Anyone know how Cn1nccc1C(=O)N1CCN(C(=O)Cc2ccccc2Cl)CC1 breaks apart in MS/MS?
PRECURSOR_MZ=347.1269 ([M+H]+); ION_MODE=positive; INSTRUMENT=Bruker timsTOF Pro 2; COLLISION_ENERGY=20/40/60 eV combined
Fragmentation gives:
(109.040, 100%) C5H5N2O+
(195.125, 97%) C9H15N4O+
(125.016, 81%) C7H6Cl+
(347.127, 41%) C17H20ClN4O2+
(152.082, 13%) C7H10N3O+
(89.039, 6%) C7H5+
(113.071, 4%) C5H9N2O+
(99.000, 3%)
(178.098, 2%) C9H12N3O+
(85.076, 2%) C4H9N2+
CCS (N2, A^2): 177.2
